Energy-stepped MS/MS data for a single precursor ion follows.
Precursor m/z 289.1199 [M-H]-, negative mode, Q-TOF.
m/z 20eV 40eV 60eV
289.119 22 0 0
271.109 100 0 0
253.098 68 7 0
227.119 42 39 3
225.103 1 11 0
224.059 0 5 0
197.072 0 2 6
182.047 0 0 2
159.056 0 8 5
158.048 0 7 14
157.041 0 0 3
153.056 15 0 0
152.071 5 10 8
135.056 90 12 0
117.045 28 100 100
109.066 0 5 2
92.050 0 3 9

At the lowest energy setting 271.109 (C15H15N2O3-) is the base peak; at the highest, 117.045 (C7H5N2-) is.
- Major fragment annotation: 271.109 C15H15N2O3-; 253.098 C15H13N2O2-; 227.119 C14H15N2O-; 225.103 C14H13N2O-; 153.056 C8H9O3-; 135.056 C7H7N2O-; 117.045 C7H5N2-
- Formula: C15H18N2O4
- 2D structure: NC(=O)c1ccccc1NC(=O)CC1(C(=O)O)CCCC1
